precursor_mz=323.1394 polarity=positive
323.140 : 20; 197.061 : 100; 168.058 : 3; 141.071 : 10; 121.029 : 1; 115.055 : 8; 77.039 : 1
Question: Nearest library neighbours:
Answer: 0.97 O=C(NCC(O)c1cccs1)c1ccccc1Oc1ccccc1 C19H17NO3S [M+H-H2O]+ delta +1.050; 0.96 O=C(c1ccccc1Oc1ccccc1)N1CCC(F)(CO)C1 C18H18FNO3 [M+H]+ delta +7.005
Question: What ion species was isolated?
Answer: [M+H]+
Question: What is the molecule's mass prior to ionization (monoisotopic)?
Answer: 322.1317
Question: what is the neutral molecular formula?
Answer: C19H18N2O3
Question: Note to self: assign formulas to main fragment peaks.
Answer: 197.061 C13H9O2+; 141.071 C11H9+
Question: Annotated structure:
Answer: N#CCC1(O)CCN(C(=O)c2ccccc2Oc2ccccc2)C1
Question: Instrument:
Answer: Bruker timsTOF Pro 2
Question: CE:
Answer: 20/40/60 eV combined
Question: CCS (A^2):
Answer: 177.3
